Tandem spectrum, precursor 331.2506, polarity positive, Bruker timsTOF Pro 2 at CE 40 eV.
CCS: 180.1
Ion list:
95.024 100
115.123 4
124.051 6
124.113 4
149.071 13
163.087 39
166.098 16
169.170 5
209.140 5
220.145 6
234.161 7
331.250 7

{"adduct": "[M+H]+", "formula": "C19H30N4O", "smiles": "CC1CN(C(=O)c2ccnn2C2CCCC2)CCN(C2CCC2)C1", "name": "1-cyclobutyl-4-(1-cyclopentyl-1H-pyrazole-5-carbonyl)-6-methyl-1,4-diazepane"}
